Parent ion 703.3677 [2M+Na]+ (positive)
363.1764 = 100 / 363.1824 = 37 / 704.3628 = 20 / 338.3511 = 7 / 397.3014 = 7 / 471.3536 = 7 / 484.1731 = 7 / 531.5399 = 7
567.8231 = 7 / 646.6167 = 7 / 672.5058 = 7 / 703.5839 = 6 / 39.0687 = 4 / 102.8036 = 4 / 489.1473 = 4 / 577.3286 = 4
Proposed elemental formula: C19H24N4O2
What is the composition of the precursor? C38H48N8NaO4+
Which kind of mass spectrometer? Bruker timsTOF Pro 2
Collision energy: 20 eV
CCS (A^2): 282.0
